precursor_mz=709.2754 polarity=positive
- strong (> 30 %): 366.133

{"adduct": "[2M+Na]+", "formula": "C20H17N5O", "fragments": "366.133 C20H17N5NaO+", "instrument": "Bruker timsTOF Pro 2", "collision_energy": "stepped 20/40/60 eV", "ccs": "266.8"}
